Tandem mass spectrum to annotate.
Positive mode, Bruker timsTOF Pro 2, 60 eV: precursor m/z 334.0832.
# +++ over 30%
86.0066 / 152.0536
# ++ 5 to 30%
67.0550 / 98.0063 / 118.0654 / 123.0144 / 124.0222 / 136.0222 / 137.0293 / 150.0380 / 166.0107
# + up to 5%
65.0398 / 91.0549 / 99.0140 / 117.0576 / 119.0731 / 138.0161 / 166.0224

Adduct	[M+H]+
Precursor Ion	C16H14F2N3OS+
Formula	C16H13F2N3OS
Rdbe	11
Smiles	N#Cc1cc(F)c(C(=O)NC2(c3nccs3)CCCC2)c(F)c1
Name	4-cyano-2,6-difluoro-N-[1-(1,3-thiazol-2-yl)cyclopentyl]benzamide
